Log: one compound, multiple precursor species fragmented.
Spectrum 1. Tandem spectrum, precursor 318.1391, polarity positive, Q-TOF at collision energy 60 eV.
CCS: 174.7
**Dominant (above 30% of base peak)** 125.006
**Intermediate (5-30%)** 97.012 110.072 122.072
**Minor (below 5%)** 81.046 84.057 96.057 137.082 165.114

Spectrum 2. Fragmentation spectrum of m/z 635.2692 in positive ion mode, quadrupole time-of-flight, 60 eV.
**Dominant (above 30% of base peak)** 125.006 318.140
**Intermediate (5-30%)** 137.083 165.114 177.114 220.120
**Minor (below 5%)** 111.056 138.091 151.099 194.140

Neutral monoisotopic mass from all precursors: 317.1318 from 318.1391 as [M+H]+; 317.1310 from 635.2692 as [2M+H]+.
- Predicted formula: C15H19N5OS
- Give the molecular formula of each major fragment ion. from the [M+H]+ precursor, 125.006 C6H5OS+; 122.072 C6H8N3+; 110.072 C5H8N3+; 97.012 C5H5S+; 96.057 C4H6N3+
- Structure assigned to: 3-{3-methyl-5H,6H,7H,8H-[1,2,4]triazolo[4,3-a]pyrazin-7-yl}-1-(5-methylthiophene-2-carbonyl)azetidine
- Give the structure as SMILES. Cc1ccc(C(=O)N2CC(N3CCn4c(C)nnc4C3)C2)s1
